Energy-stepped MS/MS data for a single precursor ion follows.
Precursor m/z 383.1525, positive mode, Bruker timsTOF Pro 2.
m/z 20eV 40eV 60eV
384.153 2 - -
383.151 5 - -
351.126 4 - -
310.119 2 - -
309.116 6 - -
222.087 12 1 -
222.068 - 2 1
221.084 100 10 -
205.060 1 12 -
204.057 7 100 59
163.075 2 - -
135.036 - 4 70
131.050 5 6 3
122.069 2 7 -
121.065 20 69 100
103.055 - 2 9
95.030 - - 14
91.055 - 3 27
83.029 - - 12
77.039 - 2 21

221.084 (C10H10FN4O+) rules the low-energy spectrum, and 121.065 (C8H9O+) rules the high-energy one.
adduct: [M+H]+
formula: C20H19FN4O3
smiles: COC(=O)CC(NC(=O)c1nc(C)n(-c2ccc(F)cc2)n1)c1ccccc1
